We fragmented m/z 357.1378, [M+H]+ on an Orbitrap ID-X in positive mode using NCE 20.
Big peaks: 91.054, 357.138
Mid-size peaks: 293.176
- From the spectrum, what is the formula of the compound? C18H20N4O2S
- Product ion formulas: 91.054 C7H7+
- SMILES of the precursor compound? C1CC(N(C)S(=O)(=O)Cc2ccccc2)CN1c1ccc(C#N)nc1
